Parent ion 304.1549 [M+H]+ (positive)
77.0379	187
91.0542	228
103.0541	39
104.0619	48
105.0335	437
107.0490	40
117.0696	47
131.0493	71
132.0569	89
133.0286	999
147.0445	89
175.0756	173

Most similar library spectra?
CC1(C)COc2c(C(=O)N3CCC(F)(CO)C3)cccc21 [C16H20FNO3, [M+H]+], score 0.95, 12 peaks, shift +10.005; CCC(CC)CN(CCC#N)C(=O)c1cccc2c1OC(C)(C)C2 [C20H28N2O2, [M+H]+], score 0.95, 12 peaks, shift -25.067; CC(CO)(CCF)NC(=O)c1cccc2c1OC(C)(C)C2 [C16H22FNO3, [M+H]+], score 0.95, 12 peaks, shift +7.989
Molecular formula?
C17H21NO4
Main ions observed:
133.0286 C8H5O2+; 105.0335 C7H5O+; 91.0542 C7H7+
Rings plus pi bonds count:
8
Top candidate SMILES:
CC1(C)COc2c(C(=O)N3CCC(C(=O)O)CC3)cccc21
Instrument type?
Bruker timsTOF Pro 2
CE:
60 eV
CCS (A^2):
172.9
